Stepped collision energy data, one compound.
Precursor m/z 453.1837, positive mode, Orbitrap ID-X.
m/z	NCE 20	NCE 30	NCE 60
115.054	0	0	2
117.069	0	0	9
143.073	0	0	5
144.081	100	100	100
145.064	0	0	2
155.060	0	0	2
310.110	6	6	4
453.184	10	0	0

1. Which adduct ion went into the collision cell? [M+H]+
2. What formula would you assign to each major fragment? 144.081 C10H10N+
3. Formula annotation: C26H21FN6O
4. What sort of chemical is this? Organoheterocyclic compounds > Azoles > Pyrazoles
5. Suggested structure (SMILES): Fc1ccc(-c2c(CC)nn3c2nnc2c(=O)n(CCc4c[nH]c5ccccc45)ccc23)cc1
6. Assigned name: 2-ethyl-3-(4-fluorophenyl)-7-[2-(1H-indol-3-yl)ethyl]pyrazolo[5,1-c]pyrido[4,3-e][1,2,4]triazin-6(7H)-one
